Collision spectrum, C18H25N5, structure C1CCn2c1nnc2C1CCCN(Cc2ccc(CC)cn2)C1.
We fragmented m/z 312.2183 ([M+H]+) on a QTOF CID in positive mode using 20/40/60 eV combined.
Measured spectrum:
intense at m/z 176.119 [C10H14N3+] 312.219 [C18H26N5+].
moderate at m/z 77.038 [C6H5+] 91.054 [C7H7+] 93.070 120.081 [C8H10N+] 136.087 [C7H10N3+] 148.087 [C8H10N3+] 162.103 [C9H12N3+] 163.124 [C10H15N2+] 164.119 [C9H14N3+] 178.133 [C10H16N3+].
faint at m/z 150.103 [C8H12N3+] 203.154 [C13H19N2+].
